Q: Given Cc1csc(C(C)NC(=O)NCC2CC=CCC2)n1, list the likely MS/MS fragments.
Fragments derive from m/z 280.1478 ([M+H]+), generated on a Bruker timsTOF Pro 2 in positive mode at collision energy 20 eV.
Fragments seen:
m/z 112.112   0.058 C7H14N+; 126.038   1.000 C6H8NS+; 143.064   0.447 C6H11N2S+; 145.061   0.022; 169.044   0.287 C7H9N2OS+; 280.148   0.027 C14H22N3OS+.
CCS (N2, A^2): 169.5
